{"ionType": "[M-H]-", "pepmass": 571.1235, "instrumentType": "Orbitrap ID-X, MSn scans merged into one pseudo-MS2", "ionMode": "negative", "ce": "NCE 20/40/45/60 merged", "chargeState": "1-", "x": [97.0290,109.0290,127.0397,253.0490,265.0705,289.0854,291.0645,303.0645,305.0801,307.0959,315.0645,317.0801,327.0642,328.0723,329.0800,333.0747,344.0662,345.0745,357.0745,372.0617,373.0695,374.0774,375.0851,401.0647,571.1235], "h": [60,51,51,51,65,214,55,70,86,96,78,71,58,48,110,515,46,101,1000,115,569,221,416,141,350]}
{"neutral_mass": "572.1319", "formula": "C31H24O11", "rdbe": "20", "groups": "ester, ketone, phenol, alcohol, methoxy, benzene ring", "smiles": "COC(=O)C12Oc3cc4c(c(O)c3C(O)=C1C(=O)CCC2O)C1C=CC2(C4)C(=O)c3cc(C)cc(O)c3C(O)=C2C1=O", "name": "Xanthoquinodin A1"}
